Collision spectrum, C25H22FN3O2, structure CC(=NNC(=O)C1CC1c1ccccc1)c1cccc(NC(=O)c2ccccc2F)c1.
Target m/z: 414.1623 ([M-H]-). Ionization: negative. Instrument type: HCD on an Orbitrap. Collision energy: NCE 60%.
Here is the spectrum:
41.9980 (172, CNO-), 75.0234 (346, C6H3-), 93.0340 (47), 95.0296 (999, C6H4F-), 117.0703 (294, C9H9-), 143.0240 (137), 143.0491 (60, C10H7O-), 146.0717 (384, C8H8N3-), 219.0552 (66, C14H7N2O-), 239.0619 (175), 300.1134 (299, C19H14N3O-), 318.1242 (53, C19H16N3O2-)
